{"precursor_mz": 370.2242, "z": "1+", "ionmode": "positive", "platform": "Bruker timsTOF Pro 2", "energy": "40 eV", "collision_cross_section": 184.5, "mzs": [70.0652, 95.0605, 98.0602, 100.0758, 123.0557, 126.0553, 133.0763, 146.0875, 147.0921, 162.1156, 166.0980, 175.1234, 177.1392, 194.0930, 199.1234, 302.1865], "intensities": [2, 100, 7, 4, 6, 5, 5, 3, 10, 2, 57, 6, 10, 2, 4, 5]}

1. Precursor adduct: [M+H]+
2. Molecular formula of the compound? C20H27N5O2
3. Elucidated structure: CC1CN(C)c2ccccc2N(C(=O)CN(C)C(=O)C(C)n2cccn2)C1
